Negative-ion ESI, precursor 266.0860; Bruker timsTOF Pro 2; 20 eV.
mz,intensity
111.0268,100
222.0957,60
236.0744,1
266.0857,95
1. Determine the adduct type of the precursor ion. [M-H]-
2. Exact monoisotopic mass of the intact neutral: 267.0929
3. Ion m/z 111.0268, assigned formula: C6H7S-
4. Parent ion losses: CO2 (carbon dioxide) to 222.0957
5. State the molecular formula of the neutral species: C13H17NO3S
6. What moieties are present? carboxylic acid, amide, pyrrolidine, thiophene
7. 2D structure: CCc1ccsc1C(=O)N1CCC(C)(C(=O)O)C1
